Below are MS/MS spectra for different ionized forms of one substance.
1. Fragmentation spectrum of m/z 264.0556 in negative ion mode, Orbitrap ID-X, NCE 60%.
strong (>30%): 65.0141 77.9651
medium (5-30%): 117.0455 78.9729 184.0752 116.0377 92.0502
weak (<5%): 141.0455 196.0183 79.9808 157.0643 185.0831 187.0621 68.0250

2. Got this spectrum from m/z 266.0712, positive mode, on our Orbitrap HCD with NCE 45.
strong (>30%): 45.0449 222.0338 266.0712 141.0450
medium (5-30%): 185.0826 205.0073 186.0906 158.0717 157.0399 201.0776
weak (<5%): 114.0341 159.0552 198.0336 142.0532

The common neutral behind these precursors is 265.0629 from 264.0556 as [M-H]-; 265.0639 from 266.0712 as [M+H]+.
Proposed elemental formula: C10H11N5O2S
Fragment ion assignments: from the [M+H]+ precursor, 186.0906 C10H10N4+, 185.0826 C10H9N4+
SMILES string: Nc1cc(Nc2ccc(S(N)(=O)=O)cc2)ncn1
Putative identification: 4-[(6-AMINO-4-PYRIMIDINYL)AMINO]BENZENESULFONAMIDE
